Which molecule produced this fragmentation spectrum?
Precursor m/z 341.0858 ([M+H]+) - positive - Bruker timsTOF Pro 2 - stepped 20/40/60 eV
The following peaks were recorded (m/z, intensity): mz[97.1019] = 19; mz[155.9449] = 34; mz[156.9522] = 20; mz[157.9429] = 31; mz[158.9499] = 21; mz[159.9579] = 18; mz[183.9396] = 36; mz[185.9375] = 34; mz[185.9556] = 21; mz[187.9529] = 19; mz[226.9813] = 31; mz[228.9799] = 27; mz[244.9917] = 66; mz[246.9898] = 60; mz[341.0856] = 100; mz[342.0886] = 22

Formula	C15H21BrN2O2
Smiles	CC1CCCCC1OCCNC(=O)c1cncc(Br)c1
